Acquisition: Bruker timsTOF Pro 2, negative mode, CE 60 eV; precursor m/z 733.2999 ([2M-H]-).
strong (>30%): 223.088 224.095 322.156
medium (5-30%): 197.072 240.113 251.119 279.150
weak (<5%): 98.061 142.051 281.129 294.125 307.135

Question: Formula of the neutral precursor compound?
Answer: C20H21N3O4
Question: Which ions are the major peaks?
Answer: 322.156 C19H20N3O2-; 240.113 C14H14N3O-; 223.088 C14H11N2O-; 197.072 C12H9N2O-
Question: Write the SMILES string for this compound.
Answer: CC(NC(=O)C1(C(=O)O)CCC1)c1ccc(NC(=O)c2ccncc2)cc1
